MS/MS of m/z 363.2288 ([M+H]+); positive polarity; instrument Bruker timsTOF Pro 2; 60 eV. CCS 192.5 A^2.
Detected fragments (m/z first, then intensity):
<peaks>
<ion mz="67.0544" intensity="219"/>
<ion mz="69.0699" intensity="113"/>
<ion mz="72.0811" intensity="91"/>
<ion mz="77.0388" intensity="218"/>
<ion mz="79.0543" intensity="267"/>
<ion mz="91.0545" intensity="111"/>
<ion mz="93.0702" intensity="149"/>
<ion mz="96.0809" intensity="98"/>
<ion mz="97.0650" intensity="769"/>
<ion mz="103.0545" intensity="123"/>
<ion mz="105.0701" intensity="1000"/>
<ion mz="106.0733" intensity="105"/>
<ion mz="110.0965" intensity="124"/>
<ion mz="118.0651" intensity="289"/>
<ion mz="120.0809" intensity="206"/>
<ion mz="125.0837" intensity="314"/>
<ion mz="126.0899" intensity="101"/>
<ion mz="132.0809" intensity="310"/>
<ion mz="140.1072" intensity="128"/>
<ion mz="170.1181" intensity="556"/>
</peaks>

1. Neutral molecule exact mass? 362.2206
2. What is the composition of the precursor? C20H31N2O4+
3. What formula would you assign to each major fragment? 170.1181 C9H16NO2+, 132.0809 C9H10N+, 125.0837 C7H11NO+, 118.0651 C8H8N+, 105.0701 C8H9+, 97.0650 C6H9O+, 79.0543 C6H7+, 67.0544 C5H7+
4. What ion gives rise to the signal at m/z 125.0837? C7H11NO+
5. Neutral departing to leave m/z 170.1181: C11H15NO2
6. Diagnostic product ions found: 77.0388 = phenyl
7. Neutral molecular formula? C20H30N2O4
8. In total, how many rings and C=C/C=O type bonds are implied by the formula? 7
9. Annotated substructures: amide; tertiary amine; benzene ring; morpholine
10. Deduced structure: CCOCc1ccccc1CNC(=O)CN1CCOC2(CCOCC2)C1
